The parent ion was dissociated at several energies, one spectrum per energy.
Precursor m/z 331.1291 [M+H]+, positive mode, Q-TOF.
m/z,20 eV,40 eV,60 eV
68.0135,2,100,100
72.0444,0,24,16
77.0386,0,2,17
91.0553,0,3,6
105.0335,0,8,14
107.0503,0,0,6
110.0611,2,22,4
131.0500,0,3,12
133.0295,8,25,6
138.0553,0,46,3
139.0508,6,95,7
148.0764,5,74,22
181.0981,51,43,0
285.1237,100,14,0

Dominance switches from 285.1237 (C16H17N2O3+) to 68.0135 (C3H2NO+) across the collision energy range.
Q: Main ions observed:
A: 285.1237 C16H17N2O3+, 181.0981 C9H13N2O2+, 148.0764 C9H10NO+, 139.0508 C6H7N2O2+, 138.0553 C7H8NO2+, 133.0295 C8H5O2+, 131.0500 C9H7O+, 110.0611 C6H8NO+
Q: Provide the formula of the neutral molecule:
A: C17H18N2O5
Q: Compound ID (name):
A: 4-[3-(propan-2-yl)-1,2-oxazole-5-carbonyl]-2,3,4,5-tetrahydro-1,4-benzoxazepine-5-carboxylic acid
Q: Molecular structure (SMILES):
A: CC(C)c1cc(C(=O)N2CCOc3ccccc3C2C(=O)O)on1
